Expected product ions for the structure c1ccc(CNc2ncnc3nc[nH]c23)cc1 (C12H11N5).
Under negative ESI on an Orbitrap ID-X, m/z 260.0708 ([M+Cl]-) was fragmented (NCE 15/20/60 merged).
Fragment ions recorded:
strong (>30%): 133.039 [C5H3N5-] 224.094 [C12H10N5-]
medium (5-30%): 132.031 [C5H2N5-]
weak (<5%): 106.028
